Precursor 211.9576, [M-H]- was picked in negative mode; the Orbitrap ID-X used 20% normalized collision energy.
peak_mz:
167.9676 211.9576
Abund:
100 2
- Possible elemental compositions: C7H4NO3PS (-0.3 ppm), C8H4ClNO2S (-1.2 ppm), C4H2F3N3S2 (+3.1 ppm), C5H2ClF2NO4 (+3.9 ppm)
- Neutral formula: C8H4ClNO2S
- 2D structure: O=C(O)c1csc2ncc(Cl)cc12
